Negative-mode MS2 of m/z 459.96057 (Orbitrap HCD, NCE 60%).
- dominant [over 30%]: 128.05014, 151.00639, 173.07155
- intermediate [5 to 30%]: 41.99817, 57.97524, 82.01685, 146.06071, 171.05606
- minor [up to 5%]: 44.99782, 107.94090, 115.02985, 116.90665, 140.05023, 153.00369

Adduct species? [M-H]-. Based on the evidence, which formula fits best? C18H15Cl4N3OS. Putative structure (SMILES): O=C(C=Cc1ccccc1)NC(NC(=S)Nc1ccc(Cl)cc1)C(Cl)(Cl)Cl.
